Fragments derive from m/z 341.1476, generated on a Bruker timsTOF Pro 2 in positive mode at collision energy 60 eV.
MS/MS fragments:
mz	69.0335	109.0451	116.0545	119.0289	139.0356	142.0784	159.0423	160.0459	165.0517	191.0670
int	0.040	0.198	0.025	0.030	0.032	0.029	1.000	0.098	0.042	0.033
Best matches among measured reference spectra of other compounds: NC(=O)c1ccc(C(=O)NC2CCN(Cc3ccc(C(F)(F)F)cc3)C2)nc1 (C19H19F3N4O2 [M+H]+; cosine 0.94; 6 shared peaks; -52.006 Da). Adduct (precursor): [M+H]+. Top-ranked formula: C17H19F3N2O2. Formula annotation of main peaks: 191.0670 C12H9F2+, 159.0423 C8H6F3+, 139.0356 C8H5F2+, 109.0451 C7H6F+, 69.0335 C4H5O+. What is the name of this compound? N1-({1-[3-(trifluoromethyl)phenyl]cyclobutyl}methyl)cyclopropane-1,1-dicarboxamide. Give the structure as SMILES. NC(=O)C1(C(=O)NCC2(c3cccc(C(F)(F)F)c3)CCC2)CC1.
